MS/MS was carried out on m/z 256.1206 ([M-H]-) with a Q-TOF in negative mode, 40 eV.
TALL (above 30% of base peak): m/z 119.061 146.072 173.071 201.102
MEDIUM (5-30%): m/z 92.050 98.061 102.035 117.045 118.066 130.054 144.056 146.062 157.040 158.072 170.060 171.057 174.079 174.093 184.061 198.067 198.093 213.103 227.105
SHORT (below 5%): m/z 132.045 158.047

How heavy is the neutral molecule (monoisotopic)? 257.1277. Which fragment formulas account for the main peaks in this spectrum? 174.093 C11H12NO-, 118.066 C8H8N-, 92.050 C6H6N-. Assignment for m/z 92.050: C6H6N-. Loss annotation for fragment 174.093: C2H2N4. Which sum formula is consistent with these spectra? C13H15N5O. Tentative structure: O=C(Nc1ccc(Cc2nnn[nH]2)cc1)C1CCC1. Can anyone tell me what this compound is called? N-{4-[(1H-1,2,3,4-tetrazol-5-yl)methyl]phenyl}cyclobutanecarboxamide.
